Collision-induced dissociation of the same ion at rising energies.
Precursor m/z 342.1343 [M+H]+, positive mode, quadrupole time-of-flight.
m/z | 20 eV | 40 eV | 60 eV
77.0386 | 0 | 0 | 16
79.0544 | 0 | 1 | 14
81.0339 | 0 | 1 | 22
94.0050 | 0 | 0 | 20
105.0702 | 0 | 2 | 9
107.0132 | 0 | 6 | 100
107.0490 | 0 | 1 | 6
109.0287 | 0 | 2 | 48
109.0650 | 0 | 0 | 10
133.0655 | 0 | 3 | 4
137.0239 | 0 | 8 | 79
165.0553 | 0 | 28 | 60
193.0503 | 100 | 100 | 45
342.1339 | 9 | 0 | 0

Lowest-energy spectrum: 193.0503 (C10H9O4+) on top. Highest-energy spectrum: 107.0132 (C6H3O2+) on top.
Q: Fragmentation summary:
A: 193.0503 C10H9O4+, 165.0553 C9H9O3+, 137.0239 C7H5O3+, 109.0650 C7H9O+, 109.0287 C6H5O2+, 107.0132 C6H3O2+, 79.0544 C6H7+, 77.0386 C6H5+
Q: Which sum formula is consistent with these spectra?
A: C19H19NO5
Q: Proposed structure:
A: COc1cc(C(=O)NCC2Cc3ccccc3O2)cc2c1OCCO2
